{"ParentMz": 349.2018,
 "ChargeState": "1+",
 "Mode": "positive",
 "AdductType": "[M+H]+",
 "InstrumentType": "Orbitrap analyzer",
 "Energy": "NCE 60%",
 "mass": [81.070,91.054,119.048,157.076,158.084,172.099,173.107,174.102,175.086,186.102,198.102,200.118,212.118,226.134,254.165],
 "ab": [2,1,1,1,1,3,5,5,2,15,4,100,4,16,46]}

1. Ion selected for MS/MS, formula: C21H25N4O+
2. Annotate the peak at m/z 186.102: C11H12N3+
3. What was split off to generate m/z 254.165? C5H5NO
4. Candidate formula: C21H24N4O
5. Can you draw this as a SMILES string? Cc1cc(C)c2ccc(N3CCCC(COc4ccncc4)C3)nc2n1
